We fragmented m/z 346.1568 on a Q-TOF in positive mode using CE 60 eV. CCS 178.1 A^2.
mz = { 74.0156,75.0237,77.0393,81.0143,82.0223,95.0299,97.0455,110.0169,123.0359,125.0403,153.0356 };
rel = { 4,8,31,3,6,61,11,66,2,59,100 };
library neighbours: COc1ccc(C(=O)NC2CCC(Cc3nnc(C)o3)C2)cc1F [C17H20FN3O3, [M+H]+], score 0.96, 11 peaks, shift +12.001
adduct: [M+H]+
neutral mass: 345.1489
formula: C18H20FN3O3
smiles: COc1cccc(C(=O)N2CC3CCCC3(c3nnc(C)o3)C2)c1F
